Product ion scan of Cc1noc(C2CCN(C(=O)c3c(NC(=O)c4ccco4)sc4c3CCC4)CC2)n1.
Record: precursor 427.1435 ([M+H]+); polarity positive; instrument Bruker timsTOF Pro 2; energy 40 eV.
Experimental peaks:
95.014 | 0.18 [C5H3O2+]
112.077 | 0.04 [C6H10NO+]
168.114 | 0.37 [C8H14N3O+]
192.012 | 0.10 [C9H6NO2S+]
260.038 | 1.00 [C13H10NO3S+]
Collision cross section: 205.2
